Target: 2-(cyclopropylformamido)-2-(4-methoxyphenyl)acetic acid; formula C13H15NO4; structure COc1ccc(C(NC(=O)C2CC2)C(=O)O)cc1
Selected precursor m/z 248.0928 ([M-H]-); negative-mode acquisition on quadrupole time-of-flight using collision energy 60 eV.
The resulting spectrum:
dominant: 120.0464 [C7H6NO-], 118.0274
intermediate: 93.0338 [C6H5O-]
